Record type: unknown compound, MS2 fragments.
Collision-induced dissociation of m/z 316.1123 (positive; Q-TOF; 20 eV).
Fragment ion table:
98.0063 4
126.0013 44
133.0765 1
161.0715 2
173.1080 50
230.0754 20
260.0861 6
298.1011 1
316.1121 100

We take [M+H]+, so the intact neutral weighs 316.1123 - 1.0073 = 315.1050 Da.
Candidates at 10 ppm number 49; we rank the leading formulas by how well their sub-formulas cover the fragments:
C12H20ClF2NO4 +0.4 ppm, 100%
C13H18FN3O3S -0.8 ppm, 100%
C16H17N3O2S +2.8 ppm, 100%
C13H15F2N3O4 +6.2 ppm, 100%
Both C16H17N3O2S and C13H15F2N3O4 annotate the same product ions, yet the formula is C16H17N3O2S (+2.8 ppm, RDBE 10).
Explained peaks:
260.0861 C13H14N3OS+, loss of C3H4O
230.0754 C12H12N3S+, loss of C4H6O2
173.1080 C11H13N2+, loss of C5H5NO2S
126.0013 C5H4NOS+, loss of C11H14N2O
98.0063 C4H4NS+, loss of C12H14N2O2
Fragmentation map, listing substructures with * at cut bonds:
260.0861 *CN(C(=O)c1cnc(C)s1)c1ccccc1N(*)C
126.0013 *C(=O)c1cnc(C)s1
98.0063 *c1cnc(C)s1
We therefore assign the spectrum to Cc1ncc(C(=O)N2CC(C)C(=O)N(C)c3ccccc32)s1, a compound of formula C16H17N3O2S.
